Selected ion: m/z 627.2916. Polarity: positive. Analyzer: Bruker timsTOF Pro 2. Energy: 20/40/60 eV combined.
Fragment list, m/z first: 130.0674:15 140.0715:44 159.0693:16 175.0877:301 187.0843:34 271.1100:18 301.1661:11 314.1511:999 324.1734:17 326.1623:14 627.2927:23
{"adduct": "[2M+H]+", "neutral_mass": "313.1426", "formula": "C17H19N3O3", "smiles": "O=C(NCc1cc(=O)[nH]c2ccccc12)C12CNCC1COC2"}
